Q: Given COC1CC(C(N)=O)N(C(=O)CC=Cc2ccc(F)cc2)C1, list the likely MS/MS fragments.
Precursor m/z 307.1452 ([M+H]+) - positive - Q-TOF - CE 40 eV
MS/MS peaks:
100.0761 999
135.0608 702
68.0500 512
115.0547 128
109.0451 61
133.0452 57
163.0558 41
145.0451 28
Collision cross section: 240.1
